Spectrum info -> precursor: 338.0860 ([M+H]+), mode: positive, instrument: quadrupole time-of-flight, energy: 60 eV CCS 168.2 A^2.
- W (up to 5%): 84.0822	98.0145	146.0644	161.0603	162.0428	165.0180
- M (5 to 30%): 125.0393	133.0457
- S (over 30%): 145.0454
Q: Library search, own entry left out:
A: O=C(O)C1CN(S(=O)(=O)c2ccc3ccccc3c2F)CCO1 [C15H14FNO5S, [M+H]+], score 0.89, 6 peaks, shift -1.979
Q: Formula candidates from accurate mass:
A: C16H16FNO4S (+0.9 ppm), C16H14ClF2N3O (-1.8 ppm), C9H13F6N5S (-2.6 ppm), C10H18F3NO6S (-5.8 ppm); 81 CHNOPSFCl formulas within 10 ppm
Q: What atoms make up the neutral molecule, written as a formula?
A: C16H16FNO4S
Q: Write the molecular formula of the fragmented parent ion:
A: C16H17FNO4S+
Q: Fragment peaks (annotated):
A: 145.0454 C10H6F+
Q: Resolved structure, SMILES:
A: O=C(O)C1CCCN(S(=O)(=O)c2ccc3ccccc3c2F)C1
